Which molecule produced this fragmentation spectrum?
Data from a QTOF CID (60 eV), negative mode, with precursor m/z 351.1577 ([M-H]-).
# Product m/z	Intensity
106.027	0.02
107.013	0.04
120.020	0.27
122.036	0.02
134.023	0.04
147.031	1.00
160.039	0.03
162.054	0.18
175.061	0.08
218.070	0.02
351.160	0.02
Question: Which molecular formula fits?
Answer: C18H20N6O2
Question: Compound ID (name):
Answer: 1-methyl-3-[(2S)-2-[2-(pyridin-2-yl)ethyl]pyrrolidine-1-carbonyl]-1H,6H,7H-pyrazolo[4,3-d]pyrimidin-7-one
Question: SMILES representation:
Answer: Cn1nc(C(=O)N2CCCC2CCc2ccccn2)c2nc[nH]c(=O)c21
